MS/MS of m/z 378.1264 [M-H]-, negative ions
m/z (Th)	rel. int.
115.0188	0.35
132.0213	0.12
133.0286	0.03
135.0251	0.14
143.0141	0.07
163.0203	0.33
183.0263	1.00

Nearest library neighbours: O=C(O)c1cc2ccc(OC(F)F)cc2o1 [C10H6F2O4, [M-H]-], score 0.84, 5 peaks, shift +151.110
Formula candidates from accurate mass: C18H19F2N3O4 (-1.8 ppm), C11H19F2N9O2S (-3.6 ppm), C13H17N9O5 (-4.2 ppm); 116 CHNOPSFCl formulas within 10 ppm
What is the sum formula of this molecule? C18H19F2N3O4
Which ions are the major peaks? 183.0263 C9H5F2O2-, 163.0203 C9H4FO2-, 115.0188 C8H3O-
Does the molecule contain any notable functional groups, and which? amide; methoxy; benzene ring; furan; pyrazole
Structure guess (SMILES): COCCn1nc(C)c(NC(=O)c2cc3ccc(OC(F)F)cc3o2)c1C
Instrument: Bruker timsTOF Pro 2
Which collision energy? 40 eV
CCS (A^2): 198.0
